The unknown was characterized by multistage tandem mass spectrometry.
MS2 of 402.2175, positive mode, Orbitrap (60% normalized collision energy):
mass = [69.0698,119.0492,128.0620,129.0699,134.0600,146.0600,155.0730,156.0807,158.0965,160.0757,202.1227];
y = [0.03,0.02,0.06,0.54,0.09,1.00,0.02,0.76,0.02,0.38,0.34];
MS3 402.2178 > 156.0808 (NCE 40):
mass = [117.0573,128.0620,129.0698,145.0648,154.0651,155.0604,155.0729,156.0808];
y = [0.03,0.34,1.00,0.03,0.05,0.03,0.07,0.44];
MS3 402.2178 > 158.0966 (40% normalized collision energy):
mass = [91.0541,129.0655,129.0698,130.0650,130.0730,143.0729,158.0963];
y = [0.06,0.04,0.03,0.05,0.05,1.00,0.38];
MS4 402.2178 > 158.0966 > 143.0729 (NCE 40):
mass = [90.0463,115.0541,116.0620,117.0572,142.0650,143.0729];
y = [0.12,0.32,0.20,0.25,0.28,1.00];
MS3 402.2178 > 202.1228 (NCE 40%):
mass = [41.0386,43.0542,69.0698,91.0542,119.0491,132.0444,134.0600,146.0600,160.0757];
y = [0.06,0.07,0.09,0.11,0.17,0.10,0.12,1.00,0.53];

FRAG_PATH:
C25H28N3O2+ -(C14H18N2O2)-> C11H10N+
C25H28N3O2+ -(C14H16N2O2)-> C11H12N+ -(CH3)-> C10H9N+
C25H28N3O2+ -(C12H12N2O)-> C13H16NO+
Precursor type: [M+H]+
Neutral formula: C25H27N3O2
Proposed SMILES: CC(C)CC(C(=O)N1CCc2[nH]c3ccccc3c2C1)N1Cc2ccccc2C1=O
